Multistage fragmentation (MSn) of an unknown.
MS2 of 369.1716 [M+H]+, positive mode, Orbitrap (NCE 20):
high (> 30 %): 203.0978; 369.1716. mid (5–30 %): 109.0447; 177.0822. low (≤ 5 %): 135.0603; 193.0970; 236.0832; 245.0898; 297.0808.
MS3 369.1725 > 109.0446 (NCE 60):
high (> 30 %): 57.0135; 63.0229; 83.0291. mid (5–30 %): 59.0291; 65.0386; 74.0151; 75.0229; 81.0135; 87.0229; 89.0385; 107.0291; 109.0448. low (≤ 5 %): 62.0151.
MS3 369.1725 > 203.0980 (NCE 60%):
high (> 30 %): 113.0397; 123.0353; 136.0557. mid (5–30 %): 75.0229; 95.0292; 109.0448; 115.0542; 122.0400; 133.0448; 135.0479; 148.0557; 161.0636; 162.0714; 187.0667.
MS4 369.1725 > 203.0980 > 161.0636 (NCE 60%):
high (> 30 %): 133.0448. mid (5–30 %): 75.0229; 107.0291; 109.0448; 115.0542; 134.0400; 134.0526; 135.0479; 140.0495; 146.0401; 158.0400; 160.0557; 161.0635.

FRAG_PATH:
C20H22FN4O2+ -(C8H10N2O2)-> C12H12FN2+ -(C2H4N)-> C10H8FN+
formula: C20H21FN4O2
smiles: N(C(=O)c1onc2c1CCCC2)C(C)c1cnn(-c2ccc(F)cc2)c1C
